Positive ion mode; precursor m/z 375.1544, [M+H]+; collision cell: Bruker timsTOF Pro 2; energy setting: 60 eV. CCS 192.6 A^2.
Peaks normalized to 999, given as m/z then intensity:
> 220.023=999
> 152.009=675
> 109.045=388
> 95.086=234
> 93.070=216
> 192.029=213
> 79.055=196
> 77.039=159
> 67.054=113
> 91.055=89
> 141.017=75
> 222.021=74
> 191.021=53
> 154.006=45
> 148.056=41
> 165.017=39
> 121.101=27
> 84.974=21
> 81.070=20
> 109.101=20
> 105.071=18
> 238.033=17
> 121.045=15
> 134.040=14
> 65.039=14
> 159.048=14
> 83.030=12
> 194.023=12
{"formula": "C20H23FN2O2S", "name": "2-[(2-fluorophenyl)methyl]-N-{6-oxaspiro[4.5]decan-9-yl}-1,3-thiazole-4-carboxamide", "smiles": "O=C(NC1CCOC2(CCCC2)C1)c1csc(Cc2ccccc2F)n1"}
